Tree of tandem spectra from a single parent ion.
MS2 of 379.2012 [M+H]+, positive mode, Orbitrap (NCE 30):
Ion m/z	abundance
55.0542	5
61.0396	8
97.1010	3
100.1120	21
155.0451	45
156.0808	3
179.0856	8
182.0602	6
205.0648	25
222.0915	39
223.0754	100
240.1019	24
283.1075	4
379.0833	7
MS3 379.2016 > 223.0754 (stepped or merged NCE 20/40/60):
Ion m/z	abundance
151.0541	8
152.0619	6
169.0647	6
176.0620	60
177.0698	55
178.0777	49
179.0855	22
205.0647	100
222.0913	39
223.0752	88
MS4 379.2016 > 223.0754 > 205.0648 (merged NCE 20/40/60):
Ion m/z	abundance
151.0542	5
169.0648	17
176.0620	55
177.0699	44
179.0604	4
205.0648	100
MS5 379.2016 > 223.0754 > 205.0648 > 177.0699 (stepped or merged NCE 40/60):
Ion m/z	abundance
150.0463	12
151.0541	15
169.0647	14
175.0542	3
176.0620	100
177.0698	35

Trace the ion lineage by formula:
C23H27N2O3+ -(C8H16N2O)-> C15H11O2+ -(H2O)-> C15H9O+ -(CO)-> C14H9+
Question: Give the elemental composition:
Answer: C23H26N2O3
Question: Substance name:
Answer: cycloheptyl 6-methyl-4-(1-naphthyl)-2-oxo-1,2,3,4-tetrahydro-5-pyrimidinecarboxylate
Question: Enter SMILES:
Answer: C1(=O)NC(C)=C(C(=O)OC2CCCCCC2)C(c2cccc3ccccc23)N1
